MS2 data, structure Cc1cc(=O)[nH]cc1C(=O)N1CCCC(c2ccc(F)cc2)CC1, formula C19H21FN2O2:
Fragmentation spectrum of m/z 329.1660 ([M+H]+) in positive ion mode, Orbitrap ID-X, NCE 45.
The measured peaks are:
- DOMINANT (above 30% of base peak): 136.0393 [C7H6NO2+]	138.0549 [C7H8NO2+]	194.1340 [C12H17FN+]
- INTERMEDIATE (5-30%): 108.0443 [C6H6NO+]	109.0447 [C7H6F+]	123.0604 [C8H8F+]	149.0761 [C10H10F+]	192.1184 [C12H15FN+]
